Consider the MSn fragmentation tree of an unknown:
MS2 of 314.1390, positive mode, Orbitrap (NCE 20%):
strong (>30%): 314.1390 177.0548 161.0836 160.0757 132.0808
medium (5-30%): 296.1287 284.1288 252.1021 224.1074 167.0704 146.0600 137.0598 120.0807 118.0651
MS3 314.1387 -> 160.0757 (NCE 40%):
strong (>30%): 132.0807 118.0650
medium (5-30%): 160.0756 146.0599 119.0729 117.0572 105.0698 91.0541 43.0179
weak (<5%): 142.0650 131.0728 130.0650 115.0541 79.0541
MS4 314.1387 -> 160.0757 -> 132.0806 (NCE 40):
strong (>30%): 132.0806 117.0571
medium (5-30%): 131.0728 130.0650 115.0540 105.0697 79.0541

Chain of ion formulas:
C18H20NO4+ -(C8H10O3)-> C10H10NO+ -(CO)-> C9H10N+
Adduct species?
[M+H]+
Best-fit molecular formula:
C18H19NO4
Proposed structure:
COc1cc(CO)ccc1OCC(=O)N1CCc2ccccc21
Compound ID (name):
1-(2,3-dihydro-1H-indol-1-yl)-2-[4-(hydroxymethyl)-2-methoxyphenoxy]ethanone
